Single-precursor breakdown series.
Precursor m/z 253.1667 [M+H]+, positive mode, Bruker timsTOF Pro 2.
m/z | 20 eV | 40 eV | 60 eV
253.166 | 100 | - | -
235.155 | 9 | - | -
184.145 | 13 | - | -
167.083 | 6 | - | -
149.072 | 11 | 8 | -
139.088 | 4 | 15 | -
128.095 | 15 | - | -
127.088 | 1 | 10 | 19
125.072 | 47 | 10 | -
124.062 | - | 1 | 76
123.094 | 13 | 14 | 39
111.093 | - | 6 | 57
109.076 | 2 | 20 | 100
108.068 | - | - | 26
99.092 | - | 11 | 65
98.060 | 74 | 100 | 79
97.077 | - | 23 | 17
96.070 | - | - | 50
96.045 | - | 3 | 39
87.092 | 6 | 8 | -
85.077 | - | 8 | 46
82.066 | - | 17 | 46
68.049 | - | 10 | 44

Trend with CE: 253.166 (C12H21N4O2+) dominant early, 109.076 (C6H9N2+) dominant late.
- So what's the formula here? C12H20N4O2
- Identified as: 1-(3-aminopyrrolidin-1-yl)-2-[(1,3,5-trimethyl-1H-pyrazol-4-yl)oxy]ethan-1-one
- Structure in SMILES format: Cc1nn(C)c(C)c1OCC(=O)N1CCC(N)C1
